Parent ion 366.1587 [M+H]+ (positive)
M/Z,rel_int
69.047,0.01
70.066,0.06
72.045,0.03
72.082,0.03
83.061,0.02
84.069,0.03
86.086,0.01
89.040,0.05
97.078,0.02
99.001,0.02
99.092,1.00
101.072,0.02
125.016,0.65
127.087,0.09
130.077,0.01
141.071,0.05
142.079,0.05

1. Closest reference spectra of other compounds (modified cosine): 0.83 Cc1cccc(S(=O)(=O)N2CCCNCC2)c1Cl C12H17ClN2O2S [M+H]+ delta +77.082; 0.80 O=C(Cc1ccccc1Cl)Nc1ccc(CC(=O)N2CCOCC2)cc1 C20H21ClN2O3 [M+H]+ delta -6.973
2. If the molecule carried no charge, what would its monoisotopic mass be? 365.1506
3. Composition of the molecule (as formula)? C18H24ClN3O3
4. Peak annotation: 142.079 C11H10+; 141.071 C11H9+; 127.087 C6H11N2O+; 125.016 C7H6Cl+; 99.092 C5H11N2+; 89.040 C7H5+; 72.045 C3H6NO+; 70.066 C4H8N+
5. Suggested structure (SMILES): C(C(=O)NC1(Cc2ccc(Cl)cc2)CCOC1)N1CCN(C)C(=O)C1
6. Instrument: Bruker timsTOF Pro 2
7. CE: 60 eV
8. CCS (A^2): 186.9
